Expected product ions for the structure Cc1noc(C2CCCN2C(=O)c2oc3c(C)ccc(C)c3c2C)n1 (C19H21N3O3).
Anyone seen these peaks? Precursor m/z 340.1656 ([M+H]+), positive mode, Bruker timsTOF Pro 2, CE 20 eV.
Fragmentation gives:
180.0779(12),187.0764(100),256.1342(30),340.1663(14)
